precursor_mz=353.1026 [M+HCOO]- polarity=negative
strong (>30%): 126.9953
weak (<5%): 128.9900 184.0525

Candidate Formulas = C14H17ClN4O2 (+1.3 ppm), C20H17FS (+2.9 ppm), C12H22ClN2O3P (-4.1 ppm), C17H15F3O2 (+6.4 ppm), C13H18F2O6 (-8.9 ppm); 54 CHNOPSFCl formulas within 10 ppm
Formula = C14H17ClN4O2
Fragments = 126.9953 C6H4ClO-
Smiles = CC(CNC(=O)Nc1cnn(C)c1)Oc1cccc(Cl)c1
Instrument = Bruker timsTOF Pro 2
Collision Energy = stepped 20/40/60 eV
Ccs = 188.1
